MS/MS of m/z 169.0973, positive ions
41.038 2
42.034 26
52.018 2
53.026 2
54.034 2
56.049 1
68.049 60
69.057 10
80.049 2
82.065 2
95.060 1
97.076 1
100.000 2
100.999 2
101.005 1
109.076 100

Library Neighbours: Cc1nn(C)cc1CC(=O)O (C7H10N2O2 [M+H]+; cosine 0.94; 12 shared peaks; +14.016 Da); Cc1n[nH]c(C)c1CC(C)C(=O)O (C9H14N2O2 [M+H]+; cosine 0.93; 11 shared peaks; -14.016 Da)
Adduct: [M+H]+
Formula: C8H12N2O2
Smiles: Cc1n[nH]c(C)c1CCC(=O)O
Instrument: Orbitrap ID-X
Collision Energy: NCE 60%
